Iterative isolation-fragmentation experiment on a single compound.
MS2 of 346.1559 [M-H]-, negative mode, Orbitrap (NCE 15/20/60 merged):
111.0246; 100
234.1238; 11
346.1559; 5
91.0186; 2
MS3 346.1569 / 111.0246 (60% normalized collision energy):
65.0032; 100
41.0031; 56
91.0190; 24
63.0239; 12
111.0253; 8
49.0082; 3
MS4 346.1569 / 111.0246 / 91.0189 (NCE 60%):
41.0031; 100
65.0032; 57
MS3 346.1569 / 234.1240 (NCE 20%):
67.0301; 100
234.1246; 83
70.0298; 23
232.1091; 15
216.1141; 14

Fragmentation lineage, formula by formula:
C18H21FN3O3-, minus C12H17N3O2 gives C6H4FO-, minus FH gives C6H3O-
C18H21FN3O3-, minus C6H5FO gives C12H16N3O2-
1. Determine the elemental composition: C18H22FN3O3
2. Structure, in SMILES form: N(C(=O)CCOc1ccccc1F)C1CC(Cn2ccnc2)CC1O
